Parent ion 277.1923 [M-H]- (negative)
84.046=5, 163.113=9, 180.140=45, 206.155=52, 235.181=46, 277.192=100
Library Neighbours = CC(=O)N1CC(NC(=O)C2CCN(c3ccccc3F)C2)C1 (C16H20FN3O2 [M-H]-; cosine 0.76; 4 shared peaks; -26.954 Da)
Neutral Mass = 278.1994
Formula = C16H26N2O2
Smiles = CC(=O)N1CC(NC(=O)CC(C2CCC2)C2CCC2)C1
Instrument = Bruker timsTOF Pro 2
Collision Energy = 20/40 eV combined
Ccs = 174.9
